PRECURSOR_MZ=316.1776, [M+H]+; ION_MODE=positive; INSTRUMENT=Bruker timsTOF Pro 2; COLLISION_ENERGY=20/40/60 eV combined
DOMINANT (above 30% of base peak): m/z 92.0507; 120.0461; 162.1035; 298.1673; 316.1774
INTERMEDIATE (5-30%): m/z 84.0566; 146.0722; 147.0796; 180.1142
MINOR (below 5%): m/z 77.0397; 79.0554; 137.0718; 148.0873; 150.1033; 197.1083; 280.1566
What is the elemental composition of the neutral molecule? C16H21N5O2. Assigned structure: Cc1cncc(C(=O)NCC2CC(c3nncn3C)CC2O)c1.
